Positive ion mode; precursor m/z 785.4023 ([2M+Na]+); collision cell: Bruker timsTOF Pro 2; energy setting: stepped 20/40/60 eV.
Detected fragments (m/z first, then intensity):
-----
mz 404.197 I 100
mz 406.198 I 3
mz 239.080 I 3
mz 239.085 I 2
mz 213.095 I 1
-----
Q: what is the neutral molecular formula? C22H27N3O3
Give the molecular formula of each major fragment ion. 239.080 C14H11N2O2+
Structure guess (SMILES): CC(CCc1ccc(O)cc1)NC(=O)NCc1ccc(N2CCCC2=O)cc1
